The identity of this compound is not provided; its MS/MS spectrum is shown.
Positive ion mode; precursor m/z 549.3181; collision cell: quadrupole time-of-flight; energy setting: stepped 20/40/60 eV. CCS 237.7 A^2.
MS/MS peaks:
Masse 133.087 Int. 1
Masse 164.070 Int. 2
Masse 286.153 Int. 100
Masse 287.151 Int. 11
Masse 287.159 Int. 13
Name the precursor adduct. [2M+Na]+
MONOISOTOPIC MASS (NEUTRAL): 263.1634
Which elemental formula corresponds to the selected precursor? C28H42N6NaO4+
Major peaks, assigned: 286.153 C14H21N3NaO2+
m/z 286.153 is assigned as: C14H21N3NaO2+
Candidate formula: C14H21N3O2
RDBE: 6
Notes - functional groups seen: amide; pyridine
Chemical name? 2,2-dimethyl-N-({[1-(pyridin-2-yl)ethyl]carbamoyl}methyl)propanamide
Candidate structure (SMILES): CC(NC(=O)CNC(=O)C(C)(C)C)c1ccccn1
